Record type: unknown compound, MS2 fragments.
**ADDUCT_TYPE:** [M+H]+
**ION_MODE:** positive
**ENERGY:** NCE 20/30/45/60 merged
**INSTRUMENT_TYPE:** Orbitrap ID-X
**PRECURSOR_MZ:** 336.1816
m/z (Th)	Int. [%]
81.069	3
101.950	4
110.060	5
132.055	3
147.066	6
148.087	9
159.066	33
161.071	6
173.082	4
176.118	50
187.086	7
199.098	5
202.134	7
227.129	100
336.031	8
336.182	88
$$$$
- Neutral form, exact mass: 335.1746
- Annotate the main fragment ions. 176.118 C10H14N3+; 159.066 C8H7N4+; 148.087 C8H10N3+
- Give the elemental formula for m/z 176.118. C10H14N3+
- Neutral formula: C19H21N5O
- Rings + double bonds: 12
- Substructures: aniline nitrogen, benzene ring, piperazine, pyrimidine
- Suggested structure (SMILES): c1ccc2oc(N3CCN(c4ncnc5c4CCCC5)CC3)nc2c1
